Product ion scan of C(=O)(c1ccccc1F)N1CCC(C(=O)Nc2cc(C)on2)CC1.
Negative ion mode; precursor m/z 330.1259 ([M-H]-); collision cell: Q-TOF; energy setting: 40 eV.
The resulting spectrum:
75.0248	2
95.0313	10	C6H4F-
96.0333	53	C4H4N2O-
97.0410	36	C4H5N2O-
137.0703	3	C7H9N2O-
274.0998	100	C14H13FN3O2-
275.1073	2
